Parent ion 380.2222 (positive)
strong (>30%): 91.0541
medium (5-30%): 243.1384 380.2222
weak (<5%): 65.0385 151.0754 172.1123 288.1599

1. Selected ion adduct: [M+H]+
2. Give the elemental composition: C24H29NO3
3. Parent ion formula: C24H30NO3+
4. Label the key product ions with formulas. 243.1384 C16H19O2+; 151.0754 C9H11O2+; 91.0541 C7H7+
5. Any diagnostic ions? 91.0541 = benzyl/tropylium
6. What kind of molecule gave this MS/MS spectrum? Organoheterocyclic compounds > Piperidines > Benzylpiperidines
7. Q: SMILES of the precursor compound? COc1cc2c(cc1OC)C(=O)C(CC1CCN(Cc3ccccc3)CC1)C2
8. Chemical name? donepezil
9. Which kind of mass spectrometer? Orbitrap ID-X
10. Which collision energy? NCE 20/45/60 merged
